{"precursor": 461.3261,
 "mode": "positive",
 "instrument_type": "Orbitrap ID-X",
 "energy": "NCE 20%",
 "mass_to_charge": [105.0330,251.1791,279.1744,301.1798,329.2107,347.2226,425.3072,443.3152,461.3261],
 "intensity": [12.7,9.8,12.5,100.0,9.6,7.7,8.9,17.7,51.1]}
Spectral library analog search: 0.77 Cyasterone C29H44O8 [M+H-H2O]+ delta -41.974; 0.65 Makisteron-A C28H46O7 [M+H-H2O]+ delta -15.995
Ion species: [M+H-H2O]+
Formulas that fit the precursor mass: C28H46O6 (-0.1 ppm), C24H42F4N4O (-0.2 ppm), C21H46N6O4S (-1.5 ppm), C23H47ClN4O4 (+1.7 ppm), C22H47N4O5P (+2.1 ppm); 28 CHNOPSFCl formulas within 5 ppm
What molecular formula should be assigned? C28H46O6
Determine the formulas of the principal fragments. 443.3152 C28H43O4+; 347.2226 C21H31O4+; 329.2107 C21H29O3+; 301.1798 C19H25O3+; 105.0330 C7H5O+
What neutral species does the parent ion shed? H2O (water) to 443.3152
Structure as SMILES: CC(C)C(C)CC(O)C(C)(O)C1CCC2(O)C3=CC(=O)C4CC(O)C(O)CC4(C)C3CCC12C
Family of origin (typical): Polyporaceae
